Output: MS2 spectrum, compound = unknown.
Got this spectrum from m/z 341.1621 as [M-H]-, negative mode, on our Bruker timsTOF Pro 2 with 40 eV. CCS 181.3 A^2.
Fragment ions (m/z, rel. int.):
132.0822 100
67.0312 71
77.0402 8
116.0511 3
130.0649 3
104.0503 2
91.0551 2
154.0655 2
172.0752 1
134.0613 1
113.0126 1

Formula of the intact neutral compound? C18H22N4O3. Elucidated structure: CC(Cn1cccn1)NC(=O)C1COCC(=O)N1Cc1ccccc1.
